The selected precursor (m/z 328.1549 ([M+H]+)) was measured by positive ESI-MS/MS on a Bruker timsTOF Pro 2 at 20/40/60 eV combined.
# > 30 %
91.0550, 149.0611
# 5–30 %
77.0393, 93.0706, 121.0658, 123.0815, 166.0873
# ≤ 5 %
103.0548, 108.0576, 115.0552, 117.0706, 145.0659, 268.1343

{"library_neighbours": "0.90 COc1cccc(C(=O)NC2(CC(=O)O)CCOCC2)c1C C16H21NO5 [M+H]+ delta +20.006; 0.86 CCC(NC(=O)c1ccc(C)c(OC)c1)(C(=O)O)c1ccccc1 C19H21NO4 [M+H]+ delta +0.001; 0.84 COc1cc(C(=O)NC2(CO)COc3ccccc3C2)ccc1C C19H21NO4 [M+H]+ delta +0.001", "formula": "C19H21NO4", "rdbe": "10", "smiles": "COc1cccc(C(=O)NC(CC(=O)O)c2cccc(C)c2)c1C"}
